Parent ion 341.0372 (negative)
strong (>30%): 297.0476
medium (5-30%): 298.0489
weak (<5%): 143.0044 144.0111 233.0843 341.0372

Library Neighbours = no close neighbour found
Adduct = [M-H]-
Candidate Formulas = C14H15ClN2O4S (+1.1 ppm), C13H18ClF2O2PS (+6.7 ppm), C11H16Cl2F4O3 (+9.4 ppm); 127 CHNOPSFCl formulas within 10 ppm
Formula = C14H15ClN2O4S
Fragments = 297.0476 C13H14ClN2O2S-
Smiles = CCN(c1ccccc1Cl)S(=O)(=O)c1cc(C(=O)O)n(C)c1
Instrument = Bruker timsTOF Pro 2
Collision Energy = 20 eV
Ccs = 245.5
